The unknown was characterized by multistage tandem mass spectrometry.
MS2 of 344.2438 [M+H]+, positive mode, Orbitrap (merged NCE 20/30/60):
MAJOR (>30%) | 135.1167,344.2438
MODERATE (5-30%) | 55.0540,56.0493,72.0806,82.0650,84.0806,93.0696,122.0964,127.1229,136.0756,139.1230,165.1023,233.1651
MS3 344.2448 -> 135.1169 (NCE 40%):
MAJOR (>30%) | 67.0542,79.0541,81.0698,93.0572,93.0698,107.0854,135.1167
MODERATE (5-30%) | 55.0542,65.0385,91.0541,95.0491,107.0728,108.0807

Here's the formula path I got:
C19H30N5O+ -(C9H15N5O)-> C10H15+
Formula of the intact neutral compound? C19H29N5O. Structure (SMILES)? C12CC3CC(C1)CC(NC(=O)c1nnn(C4CCNCC4)c1C)(C3)C2.
